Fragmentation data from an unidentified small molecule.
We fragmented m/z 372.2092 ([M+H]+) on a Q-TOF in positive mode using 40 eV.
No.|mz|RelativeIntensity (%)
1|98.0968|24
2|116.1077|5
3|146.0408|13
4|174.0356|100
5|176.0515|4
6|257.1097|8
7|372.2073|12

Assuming [M+H]+, subtracting the adduct gives 372.2092 - 1.0073 = 371.2019 Da for the neutral.
Formula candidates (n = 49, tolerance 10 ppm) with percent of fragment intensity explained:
C15H34ClN3O3S +2.6 ppm, 97%
C21H26FN3O2 +2.7 ppm, 100%
C14H34N3O4PS +3.1 ppm, 97%
C26H26FN -8.1 ppm, 92%
Selected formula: C21H26FN3O2 (error +2.7 ppm, RDBE 10).
Interpreting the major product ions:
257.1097 C15H14FN2O+, loss of C6H13NO
174.0356 C10H5FNO+, loss of C11H22N2O
146.0408 C9H5FN+, loss of C12H22N2O2
116.1077 C6H14NO+, loss of C15H13FN2O
98.0968 C6H12N+, loss of C15H15FN2O2
Candidate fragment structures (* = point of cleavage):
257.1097 *C1CCN(C(=O)c2cnc3ccc(F)cc3c2)CC1
174.0356 *C(=O)c1cnc2ccc(F)cc2c1
146.0408 *c1cnc2ccc(F)cc2c1
116.1077 *OCCN1CCCC1
Match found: C21H26FN3O2 / O=C(c1cnc2ccc(F)cc2c1)N1CCC(OCCN2CCCC2)CC1
